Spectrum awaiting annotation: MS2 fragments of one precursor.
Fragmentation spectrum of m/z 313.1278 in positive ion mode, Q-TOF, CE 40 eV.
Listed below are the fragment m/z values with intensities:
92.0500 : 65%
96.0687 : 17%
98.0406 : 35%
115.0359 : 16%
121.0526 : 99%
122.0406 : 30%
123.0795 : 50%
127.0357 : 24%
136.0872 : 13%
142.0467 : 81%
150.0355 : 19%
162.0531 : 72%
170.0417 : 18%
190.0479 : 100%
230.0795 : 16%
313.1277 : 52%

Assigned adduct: [M+H]+. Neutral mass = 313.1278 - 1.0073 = 312.1205 Da.
Only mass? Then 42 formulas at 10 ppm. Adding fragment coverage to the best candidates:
C9H13FN10O2 -0.6 ppm, 97%
C14H15F3N4O +2.3 ppm, 100%
C7H12F4N10 +7.3 ppm, 100%
The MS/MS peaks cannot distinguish C14H15F3N4O from C7H12F4N10. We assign C14H15F3N4O (+2.3 ppm error, RDBE 8).
Fragments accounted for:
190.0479 C8H7F3NO+, loss of C6H9N3
170.0417 C8H6F2NO+, loss of C6H10FN3
162.0531 C7H7F3N+, loss of C7H9N3O
150.0355 C8H5FNO+, loss of C6H11F2N3
142.0467 C7H6F2N+, loss of C7H10FN3O
136.0872 C7H10N3+, loss of C7H6F3NO
96.0687 C5H8N2+, loss of C9H8F3N2O
92.0500 C6H6N+, loss of C8H10F3N3O
Candidate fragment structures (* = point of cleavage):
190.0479 *Cc1ccnc(OCC(F)(F)F)c1
136.0872 *CNc1nc(C)cc(C)n1
92.0500 *Cc1ccnc(*)c1
Conclusion: 4,6-dimethyl-N-{[2-(2,2,2-trifluoroethoxy)pyridin-4-yl]methyl}pyrimidin-2-amine, C14H15F3N4O, FC(F)(F)COc1cc(CNc2nc(C)cc(C)n2)ccn1.
